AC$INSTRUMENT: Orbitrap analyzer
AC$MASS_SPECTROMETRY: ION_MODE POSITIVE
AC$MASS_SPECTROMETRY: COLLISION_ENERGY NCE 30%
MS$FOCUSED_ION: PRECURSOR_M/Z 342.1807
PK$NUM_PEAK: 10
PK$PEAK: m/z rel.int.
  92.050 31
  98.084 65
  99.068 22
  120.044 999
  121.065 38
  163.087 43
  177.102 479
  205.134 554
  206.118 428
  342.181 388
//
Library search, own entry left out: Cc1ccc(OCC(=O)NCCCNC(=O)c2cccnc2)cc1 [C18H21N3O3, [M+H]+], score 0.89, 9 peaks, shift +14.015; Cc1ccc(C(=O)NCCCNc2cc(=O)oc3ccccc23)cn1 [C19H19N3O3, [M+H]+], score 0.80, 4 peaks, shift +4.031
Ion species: [M+H]+
Best-fit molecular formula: C19H23N3O3
Deduced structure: c1c(C)cccc1OCC(=O)NCCCNC(=O)c1ccc(C)nc1
